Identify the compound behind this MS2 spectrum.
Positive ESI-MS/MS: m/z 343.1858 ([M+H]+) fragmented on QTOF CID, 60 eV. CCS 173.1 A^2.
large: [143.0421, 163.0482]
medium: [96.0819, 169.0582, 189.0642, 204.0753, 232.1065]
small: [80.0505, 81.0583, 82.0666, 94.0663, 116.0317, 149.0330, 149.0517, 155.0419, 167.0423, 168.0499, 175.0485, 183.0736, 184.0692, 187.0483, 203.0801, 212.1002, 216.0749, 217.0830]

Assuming [M+H]+, subtracting the adduct gives 343.1858 - 1.0073 = 342.1785 Da for the neutral.
Searched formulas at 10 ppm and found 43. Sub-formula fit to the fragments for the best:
C10H27N6O5P +1.4 ppm, 89%
C15H21F3N6 +1.6 ppm, 89%
C14H31FN2O2S2 -7.5 ppm, 86%
Candidate C15H21F3N6 preferred (+1.6 ppm, RDBE 7); candidates such as C10H27N6O5P achieve the same coverage only with more heteroatom kinds.
Peak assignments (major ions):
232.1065 C10H13F3N3+, loss of C5H9N3
204.0753 C8H9F3N3+, loss of C7H13N3
189.0642 C8H8F3N2+, loss of C7H14N4
169.0582 C8H7F2N2+, loss of C7H15FN4
163.0482 C6H6F3N2+, loss of C9H16N4
143.0421 C6H5F2N2+, loss of C9H17FN4
96.0819 C6H10N+, loss of C9H12F3N5
We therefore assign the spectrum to C1C(c2ncc(C(F)(F)F)[nH]2)CCCN1Cc1ncnn1CCC, a compound of formula C15H21F3N6.
